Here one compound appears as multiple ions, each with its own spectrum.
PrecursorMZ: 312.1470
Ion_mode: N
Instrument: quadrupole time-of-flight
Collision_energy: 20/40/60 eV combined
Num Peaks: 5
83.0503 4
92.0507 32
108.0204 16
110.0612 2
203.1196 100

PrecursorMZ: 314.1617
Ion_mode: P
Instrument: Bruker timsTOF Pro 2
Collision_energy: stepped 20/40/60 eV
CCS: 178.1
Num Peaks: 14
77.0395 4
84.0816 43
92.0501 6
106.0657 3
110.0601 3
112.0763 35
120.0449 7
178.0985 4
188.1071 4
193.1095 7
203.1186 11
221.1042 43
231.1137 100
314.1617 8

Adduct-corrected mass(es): 313.1543 from 312.1470 as [M-H]-; 313.1544 from 314.1617 as [M+H]+.
1. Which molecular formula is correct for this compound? C16H19N5O2
2. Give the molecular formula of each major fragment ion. from the [M-H]- precursor, 203.1196 C12H15N2O-; 108.0204 C4H2N3O-; 92.0507 C6H6N-; 83.0503 C5H7O-
3. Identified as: N3-phenyl-N1-(1H-pyrazol-4-yl)piperidine-1,3-dicarboxamide
4. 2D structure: c1cccc(NC(=O)C2CCCN(C(=O)Nc3cn[nH]c3)C2)c1
